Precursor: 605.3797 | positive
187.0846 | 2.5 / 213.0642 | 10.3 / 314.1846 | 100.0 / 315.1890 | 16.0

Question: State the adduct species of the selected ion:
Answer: [2M+Na]+
Question: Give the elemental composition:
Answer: C16H25N3O2
Question: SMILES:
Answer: CCC(CC)CNC(=O)NCCc1cccc(C(N)=O)c1
Question: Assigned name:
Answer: 3-(2-{[(2-ethylbutyl)carbamoyl]amino}ethyl)benzamide
Question: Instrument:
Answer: Bruker timsTOF Pro 2
Question: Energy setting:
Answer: 60 eV
Question: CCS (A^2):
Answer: 240.1
